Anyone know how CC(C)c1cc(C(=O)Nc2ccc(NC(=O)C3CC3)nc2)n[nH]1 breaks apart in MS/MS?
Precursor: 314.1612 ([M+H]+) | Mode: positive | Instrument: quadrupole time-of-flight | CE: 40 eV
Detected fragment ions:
> m/z 229.109: 100 C12H13N4O+
> m/z 137.072: 92 C7H9N2O+
> m/z 246.136: 48 C12H16N5O+
> m/z 187.062: 45 C9H7N4O+
> m/z 110.072: 37 C5H8N3+
> m/z 136.051: 16 C6H6N3O+
> m/z 160.088: 16 C9H10N3+
> m/z 178.098: 11 C9H12N3O+
> m/z 296.151: 8 C16H18N5O+
> m/z 111.092: 8 C6H11N2+
> m/z 228.125: 8 C12H14N5+
> m/z 186.067: 7 C10H8N3O+
> m/z 159.067: 6 C8H7N4+
> m/z 132.056: 4 C7H6N3+
> m/z 204.077: 3 C10H10N3O2+
> m/z 69.046: 3 C3H5N2+
> m/z 93.045: 3 C5H5N2+
> m/z 69.034: 3 C4H5O+
> m/z 122.048: 2
> m/z 214.085: 2
CCS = 184.2
